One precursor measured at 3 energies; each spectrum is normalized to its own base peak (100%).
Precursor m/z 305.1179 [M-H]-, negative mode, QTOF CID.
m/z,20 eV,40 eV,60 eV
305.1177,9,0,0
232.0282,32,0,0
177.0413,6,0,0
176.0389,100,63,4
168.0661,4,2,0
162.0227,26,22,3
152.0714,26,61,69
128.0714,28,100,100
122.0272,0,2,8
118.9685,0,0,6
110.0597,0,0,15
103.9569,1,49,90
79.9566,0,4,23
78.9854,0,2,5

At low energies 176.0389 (C6H10NO3S-) dominates the spectrum; 128.0714 (C6H10NO2-) does so at high energies.
{"fragments": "232.0282 C8H10NO5S-; 176.0389 C6H10NO3S-; 162.0227 C5H8NO3S-; 152.0714 C8H10NO2-; 128.0714 C6H10NO2-; 110.0597 C6H8NO-; 103.9569 C2O3S-; 79.9566 O3S-", "formula": "C12H22N2O5S", "smiles": "CCN(CC)S(=O)(=O)CC(=O)N1CCCC(C(=O)O)C1"}
